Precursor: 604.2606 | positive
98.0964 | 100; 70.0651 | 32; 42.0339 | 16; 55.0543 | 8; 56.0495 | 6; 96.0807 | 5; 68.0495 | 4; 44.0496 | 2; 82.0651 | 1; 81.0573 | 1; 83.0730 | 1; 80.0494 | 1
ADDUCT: [M+H]+
CANDIDATE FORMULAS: C32H35ClFN7O2 (+1.4 ppm), C30H31F6N7 (-2.0 ppm), C28H39FN7O3PS (-3.9 ppm); 273 CHNOPSFCl formulas within 5 ppm
FORMULA: C32H35ClFN7O2
FRAGMENTS: 98.0964 C6H12N+; 70.0651 C4H8N+; 56.0495 C3H6N+; 55.0543 C4H7+; 42.0339 C2H4N+
SMILES: C=C(F)C(=O)N1CCN(c2nc(OCC3CCCN3C)nc3c2CCN(c2cccc4cccc(Cl)c24)C3)CC1CC#N
INSTRUMENT: Orbitrap ID-X, MSn scans merged into one pseudo-MS2
COLLISION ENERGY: stepped or merged NCE 15/20/40/60
